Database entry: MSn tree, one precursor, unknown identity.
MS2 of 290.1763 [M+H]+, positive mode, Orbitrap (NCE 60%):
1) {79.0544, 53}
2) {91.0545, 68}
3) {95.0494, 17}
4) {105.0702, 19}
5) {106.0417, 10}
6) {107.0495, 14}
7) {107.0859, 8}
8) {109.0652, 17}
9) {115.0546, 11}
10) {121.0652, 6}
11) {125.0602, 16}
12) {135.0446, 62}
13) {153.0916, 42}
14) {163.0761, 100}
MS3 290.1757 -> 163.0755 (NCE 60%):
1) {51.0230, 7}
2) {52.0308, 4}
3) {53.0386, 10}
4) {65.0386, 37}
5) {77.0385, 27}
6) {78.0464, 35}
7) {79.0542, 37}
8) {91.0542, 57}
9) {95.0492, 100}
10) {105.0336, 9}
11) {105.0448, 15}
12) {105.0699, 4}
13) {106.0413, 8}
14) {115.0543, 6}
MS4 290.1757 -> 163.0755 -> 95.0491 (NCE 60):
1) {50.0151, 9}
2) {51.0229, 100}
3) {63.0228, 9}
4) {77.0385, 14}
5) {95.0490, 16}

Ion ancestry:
C17H24NO3+ -(C7H13NO)-> C10H11O2+ -(C4H4O)-> C6H7O+
Q: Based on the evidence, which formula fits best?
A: C17H23NO3
Q: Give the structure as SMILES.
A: CCOc1cc(C(=O)N2CCC3(CCO3)CC2)ccc1C
